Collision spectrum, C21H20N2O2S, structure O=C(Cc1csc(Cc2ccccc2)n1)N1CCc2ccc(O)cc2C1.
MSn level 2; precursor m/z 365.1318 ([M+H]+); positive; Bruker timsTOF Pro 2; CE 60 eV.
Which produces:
70.9954|190,77.0390|57 C6H5+,79.0548|31 C6H7+,91.0547|1000 C7H7+,93.0700|36 C7H9+,103.0549|66 C8H7+,105.0704|233 C8H9+,107.0494|23 C7H7O+,110.0059|21 C5H4NS+,116.0501|36 C8H6N+,118.0655|31 C8H8N+,121.0654|501 C8H9O+,133.0651|118 C9H9O+,150.0920|119 C9H12NO+,154.0653|25 C11H8N+,188.0533|204 C11H10NS+
CCS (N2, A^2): 193.2
